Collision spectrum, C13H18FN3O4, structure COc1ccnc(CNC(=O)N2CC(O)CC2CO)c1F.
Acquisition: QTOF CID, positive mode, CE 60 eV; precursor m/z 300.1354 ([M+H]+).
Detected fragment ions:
30-100%: m/z 140.0509 [C7H7FNO+]
5-30%: m/z 78.0343 [C5H4N+] 83.0296 92.0497 [C6H6N+] 106.0293 110.0405 [C6H5FN+] 112.0558 [C6H7FN+] 118.0870 [C5H12NO2+] 120.0453
0-5%: m/z 80.0133 [C4H2NO+] 82.0656 [C5H8N+] 125.0275 [C6H4FNO+]
Collision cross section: 165.8
